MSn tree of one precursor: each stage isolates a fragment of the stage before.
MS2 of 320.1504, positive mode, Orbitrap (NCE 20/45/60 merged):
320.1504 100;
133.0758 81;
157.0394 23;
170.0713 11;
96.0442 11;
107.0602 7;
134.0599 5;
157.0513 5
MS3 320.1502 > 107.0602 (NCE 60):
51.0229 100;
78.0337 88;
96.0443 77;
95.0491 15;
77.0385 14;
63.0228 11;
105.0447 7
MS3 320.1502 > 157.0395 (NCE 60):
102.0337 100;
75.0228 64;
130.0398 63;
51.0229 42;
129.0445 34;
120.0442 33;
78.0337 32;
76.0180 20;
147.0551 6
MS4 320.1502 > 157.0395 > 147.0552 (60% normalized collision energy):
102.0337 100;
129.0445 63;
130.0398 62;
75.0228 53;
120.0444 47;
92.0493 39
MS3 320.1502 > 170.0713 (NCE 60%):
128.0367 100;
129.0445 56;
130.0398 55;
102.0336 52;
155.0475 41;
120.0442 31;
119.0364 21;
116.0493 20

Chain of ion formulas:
C18H18N5O+ -(C12H11N3O)-> C6H7N2+
C18H18N5O+ -(C9H13N3)-> C9H5N2O+
C18H18N5O+ -(C8H10N2O)-> C10H8N3+
Question: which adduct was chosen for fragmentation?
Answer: [M+H]+
Question: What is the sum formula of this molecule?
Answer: C18H17N5O
Question: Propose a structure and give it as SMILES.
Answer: CN(C(=O)c1ccc2nccnc2c1)C1CN(c2ccccn2)C1
